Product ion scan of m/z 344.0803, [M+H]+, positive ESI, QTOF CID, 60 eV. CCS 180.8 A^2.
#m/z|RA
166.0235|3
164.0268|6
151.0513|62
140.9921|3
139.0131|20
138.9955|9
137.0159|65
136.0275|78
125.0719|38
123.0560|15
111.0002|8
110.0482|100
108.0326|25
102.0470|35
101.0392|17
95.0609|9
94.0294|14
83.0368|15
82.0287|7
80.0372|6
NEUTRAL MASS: 343.0724
FORMULA: C17H14ClN3O3
FRAGMENTS: 125.0719 C6H9N2O+, 123.0560 C6H7N2O+, 83.0368 C4H5NO+
GROUPS: amide, methoxy, benzene ring, pyridine, aryl chloride
SMILES: COc1ccncc1NC(=O)Cc1coc(-c2ccc(Cl)cc2)n1
